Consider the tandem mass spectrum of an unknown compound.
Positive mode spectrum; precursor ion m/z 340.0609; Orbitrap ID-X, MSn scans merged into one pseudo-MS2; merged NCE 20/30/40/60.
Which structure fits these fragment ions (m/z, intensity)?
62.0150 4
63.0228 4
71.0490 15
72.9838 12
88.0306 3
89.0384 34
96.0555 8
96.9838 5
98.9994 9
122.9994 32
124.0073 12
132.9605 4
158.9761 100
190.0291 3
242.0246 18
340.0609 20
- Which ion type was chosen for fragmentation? [M+H]+
- Give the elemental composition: C15H15Cl2N3O2
- Inferred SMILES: O=C(Nc1cnn(Cc2ccc(Cl)c(Cl)c2)c1)C1CCCO1
